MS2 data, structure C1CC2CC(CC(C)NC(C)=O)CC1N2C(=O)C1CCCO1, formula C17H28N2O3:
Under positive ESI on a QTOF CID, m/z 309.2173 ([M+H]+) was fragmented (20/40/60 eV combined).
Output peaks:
[71.049, 14] C4H7O+|[77.039, 3] C6H5+|[79.054, 4] C6H7+|[86.060, 3] C4H8NO+|[91.054, 2] C7H7+|
[93.070, 9] C7H9+|[107.086, 6] C8H11+|[110.097, 3] C7H12N+|[135.117, 16] C10H15+|[152.144, 21] C10H18N+|
[194.155, 4] C12H20NO+|[211.181, 28] C12H23N2O+|[250.181, 4] C15H24NO2+|[267.206, 6] C15H27N2O2+|[281.222, 4] C16H29N2O2+|
[309.218, 100] C17H29N2O3+
